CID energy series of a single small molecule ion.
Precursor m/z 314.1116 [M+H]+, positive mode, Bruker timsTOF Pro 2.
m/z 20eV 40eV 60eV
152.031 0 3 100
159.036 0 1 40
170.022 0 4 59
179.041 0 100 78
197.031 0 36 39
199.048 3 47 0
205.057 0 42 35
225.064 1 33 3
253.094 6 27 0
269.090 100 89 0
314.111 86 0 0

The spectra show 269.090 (C13H12F3N2O+) as the strongest signal at low energy, with 152.031 (C8H4F2N+) taking its place at high energy.
Q: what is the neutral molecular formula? C14H14F3N3O2. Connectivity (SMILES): N#Cc1ccc(C(F)(F)F)c(N2CCCC(O)(C(N)=O)C2)c1. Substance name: 1-[5-cyano-2-(trifluoromethyl)phenyl]-3-hydroxypiperidine-3-carboxamide.
